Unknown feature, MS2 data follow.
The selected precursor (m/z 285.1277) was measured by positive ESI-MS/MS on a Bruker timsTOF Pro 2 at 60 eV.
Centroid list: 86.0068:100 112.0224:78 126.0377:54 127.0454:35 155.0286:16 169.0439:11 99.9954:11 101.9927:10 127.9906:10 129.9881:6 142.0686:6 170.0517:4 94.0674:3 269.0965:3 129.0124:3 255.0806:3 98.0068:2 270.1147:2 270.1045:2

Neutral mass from [M+H]+: 285.1277 - 1.0073 = 284.1204 Da.
My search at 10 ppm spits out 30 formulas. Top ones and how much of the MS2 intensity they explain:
C13H20N2O3S +3.4 ppm, 88%
C11H17FN6S -5.4 ppm, 81%
C8H21ClN6OS +6.4 ppm, 43%
C7H21N6O2PS +7.0 ppm, 86%
C8H18F2N6OS -9.4 ppm, 79%
Scoring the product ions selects C13H20N2O3S (mass error +3.4 ppm, RDBE 5).
Interpreting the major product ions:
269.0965 C12H17N2O3S+, loss of CH4
170.0517 C7H10N2OS+, loss of C6H11O2
169.0439 C7H9N2OS+, loss of C6H12O2
155.0286 C6H7N2OS+, loss of C7H14O2
142.0686 C7H12NS+, loss of C6H9NO3
127.0454 C6H9NS+, loss of C7H12NO3
126.0377 C6H8NS+, loss of C7H13NO3
86.0068 C3H4NS+, loss of C10H17NO3
Likely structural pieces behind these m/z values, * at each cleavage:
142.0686 *c1cnc(C(C)(C)C)s1
86.0068 *c1cnc(*)s1
This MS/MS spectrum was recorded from CC(C)(C)c1ncc(C(=O)NC2CC(O)C(O)C2)s1, which has the formula C13H20N2O3S.
Remember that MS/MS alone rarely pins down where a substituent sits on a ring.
